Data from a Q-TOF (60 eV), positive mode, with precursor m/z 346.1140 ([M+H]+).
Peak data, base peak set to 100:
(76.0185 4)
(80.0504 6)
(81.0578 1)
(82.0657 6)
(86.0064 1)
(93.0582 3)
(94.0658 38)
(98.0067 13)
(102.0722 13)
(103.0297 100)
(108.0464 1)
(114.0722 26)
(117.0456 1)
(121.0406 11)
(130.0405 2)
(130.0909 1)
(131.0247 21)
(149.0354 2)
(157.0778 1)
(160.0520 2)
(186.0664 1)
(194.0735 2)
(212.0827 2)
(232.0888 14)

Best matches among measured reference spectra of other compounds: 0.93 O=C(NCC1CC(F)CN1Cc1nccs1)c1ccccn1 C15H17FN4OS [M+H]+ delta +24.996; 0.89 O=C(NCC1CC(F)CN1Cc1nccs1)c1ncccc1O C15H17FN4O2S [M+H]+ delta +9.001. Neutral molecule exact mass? 345.1060. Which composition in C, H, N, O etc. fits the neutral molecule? C16H16FN5OS. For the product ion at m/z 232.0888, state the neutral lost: C4H6N2S. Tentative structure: N#Cc1ccc(C(=O)NCC2CC(F)CN2Cc2nccs2)nc1.
